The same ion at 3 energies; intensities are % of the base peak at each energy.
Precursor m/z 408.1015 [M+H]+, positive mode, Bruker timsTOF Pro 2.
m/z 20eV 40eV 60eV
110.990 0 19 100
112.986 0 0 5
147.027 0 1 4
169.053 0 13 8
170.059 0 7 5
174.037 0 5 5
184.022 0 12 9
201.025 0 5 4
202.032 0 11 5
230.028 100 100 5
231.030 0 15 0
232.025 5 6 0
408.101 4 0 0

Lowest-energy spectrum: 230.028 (C12H8NO2S+) on top. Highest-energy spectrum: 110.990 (C5H3OS+) on top.
For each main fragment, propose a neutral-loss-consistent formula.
230.028 C12H8NO2S+, 202.032 C11H8NOS+, 184.022 C11H6NS+, 110.990 C5H3OS+
What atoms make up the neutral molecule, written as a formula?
C21H17N3O4S
Structure, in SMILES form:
NC(=O)C1CN(C(=O)c2cccc(NC(=O)c3cccs3)c2)c2ccccc2O1
